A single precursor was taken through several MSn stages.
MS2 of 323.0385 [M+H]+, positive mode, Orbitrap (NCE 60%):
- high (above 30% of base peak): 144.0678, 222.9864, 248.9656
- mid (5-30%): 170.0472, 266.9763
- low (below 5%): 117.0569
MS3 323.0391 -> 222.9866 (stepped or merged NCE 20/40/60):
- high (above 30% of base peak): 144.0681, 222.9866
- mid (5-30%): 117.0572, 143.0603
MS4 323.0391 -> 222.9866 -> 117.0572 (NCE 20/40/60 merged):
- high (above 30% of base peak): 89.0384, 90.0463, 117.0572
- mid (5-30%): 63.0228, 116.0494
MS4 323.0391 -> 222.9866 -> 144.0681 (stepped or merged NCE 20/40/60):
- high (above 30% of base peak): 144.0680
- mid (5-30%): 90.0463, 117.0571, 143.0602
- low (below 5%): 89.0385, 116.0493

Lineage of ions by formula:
C14H16BrN2O2+ -(C5H8O2)-> C9H8BrN2+ -(Br)-> C9H8N2+
Q: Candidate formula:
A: C14H15BrN2O2
Q: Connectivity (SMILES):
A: CC(C)(C)OC(=O)Nc1cnc2ccc(Br)cc2c1
